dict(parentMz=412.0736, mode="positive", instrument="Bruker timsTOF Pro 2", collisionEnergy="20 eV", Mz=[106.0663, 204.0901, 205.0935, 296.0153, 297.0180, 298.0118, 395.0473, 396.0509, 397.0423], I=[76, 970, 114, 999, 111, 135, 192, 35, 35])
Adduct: [M+NH4]+
Formula: C17H15ClN2O5S
Neutral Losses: H3N (ammonia from the adduct) to 395.0473
Smiles: c1(S(=O)(=O)Nc2ccc(CN3C(=O)CCC3=O)cc2)cccc(Cl)c1O
